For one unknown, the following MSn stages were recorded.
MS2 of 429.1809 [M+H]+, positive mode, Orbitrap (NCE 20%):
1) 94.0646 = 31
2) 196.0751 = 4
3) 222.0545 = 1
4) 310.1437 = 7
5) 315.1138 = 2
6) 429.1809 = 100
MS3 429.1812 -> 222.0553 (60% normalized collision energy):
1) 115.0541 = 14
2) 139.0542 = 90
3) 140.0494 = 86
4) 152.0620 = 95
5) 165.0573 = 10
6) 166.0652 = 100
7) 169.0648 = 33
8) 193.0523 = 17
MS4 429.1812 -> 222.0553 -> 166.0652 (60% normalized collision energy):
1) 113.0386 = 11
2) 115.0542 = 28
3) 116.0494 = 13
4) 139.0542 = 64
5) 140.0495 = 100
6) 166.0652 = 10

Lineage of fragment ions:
C26H25N2O4+ -(C12H17NO2)-> C14H8NO2+ -(C2O2)-> C12H8N+
Q: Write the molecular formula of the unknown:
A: C26H24N2O4
Q: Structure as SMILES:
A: O=C(Nc1ccccc1)Nc1ccc(-c2ccc(C(=O)C3CCCC3C(=O)O)cc2)cc1
